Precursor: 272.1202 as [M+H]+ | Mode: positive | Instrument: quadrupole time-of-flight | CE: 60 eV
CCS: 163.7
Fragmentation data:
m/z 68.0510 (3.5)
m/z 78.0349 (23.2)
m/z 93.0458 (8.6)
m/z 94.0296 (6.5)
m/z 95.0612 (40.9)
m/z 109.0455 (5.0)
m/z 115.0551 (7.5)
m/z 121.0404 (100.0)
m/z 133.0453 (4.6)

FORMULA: C15H14FN3O
PRECURSOR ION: C15H15FN3O+
SMILES: O=C(Nc1cccnc1)NC1(c2ccccc2F)CC1
